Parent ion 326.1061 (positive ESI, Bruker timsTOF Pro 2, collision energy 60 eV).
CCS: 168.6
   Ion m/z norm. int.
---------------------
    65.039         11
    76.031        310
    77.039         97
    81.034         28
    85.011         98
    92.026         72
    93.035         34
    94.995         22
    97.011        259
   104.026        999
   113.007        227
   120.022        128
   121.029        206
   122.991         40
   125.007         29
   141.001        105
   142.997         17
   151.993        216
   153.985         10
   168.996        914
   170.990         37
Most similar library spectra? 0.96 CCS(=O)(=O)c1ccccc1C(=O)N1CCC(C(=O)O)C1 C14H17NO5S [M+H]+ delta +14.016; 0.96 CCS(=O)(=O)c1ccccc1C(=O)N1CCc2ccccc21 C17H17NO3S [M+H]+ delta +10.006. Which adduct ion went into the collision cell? [M+H]+. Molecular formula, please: C15H19NO5S. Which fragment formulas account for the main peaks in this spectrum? 168.996 C7H5O3S+; 113.007 C5H5OS+; 104.026 C7H4O+; 97.011 C5H5S+; 76.031 C6H4+. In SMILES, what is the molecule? CCCS(=O)(=O)c1ccccc1C(=O)N1CCC(C(=O)O)C1.
